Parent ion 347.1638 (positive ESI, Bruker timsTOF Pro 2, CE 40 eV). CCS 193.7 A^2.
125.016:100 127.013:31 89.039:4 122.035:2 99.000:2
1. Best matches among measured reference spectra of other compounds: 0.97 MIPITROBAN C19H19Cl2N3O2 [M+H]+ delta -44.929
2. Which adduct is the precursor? [M+H]+
3. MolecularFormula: C18H23ClN4O
4. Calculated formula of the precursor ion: C18H24ClN4O+
5. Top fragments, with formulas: 125.016 C7H6Cl+, 89.039 C7H5+
6. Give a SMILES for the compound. CCN(CCC1CC1)C(=O)Nc1cnn(Cc2ccc(Cl)cc2)c1
